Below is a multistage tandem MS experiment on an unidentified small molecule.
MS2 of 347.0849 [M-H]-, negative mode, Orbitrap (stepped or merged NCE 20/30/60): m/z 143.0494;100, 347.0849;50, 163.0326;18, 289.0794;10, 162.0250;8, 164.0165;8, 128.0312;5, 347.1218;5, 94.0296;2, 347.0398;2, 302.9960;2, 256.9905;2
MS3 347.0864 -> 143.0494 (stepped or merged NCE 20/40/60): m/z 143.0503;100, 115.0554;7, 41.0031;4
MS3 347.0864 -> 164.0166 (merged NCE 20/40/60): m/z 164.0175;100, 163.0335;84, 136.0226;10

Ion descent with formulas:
C20H15N2O2S- -(C10H8N2OS)-> C10H7O-
{"formula": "C20H16N2O2S", "smiles": "Cc1ccc2nc(NC(=O)COc3cccc4ccccc34)sc2c1"}
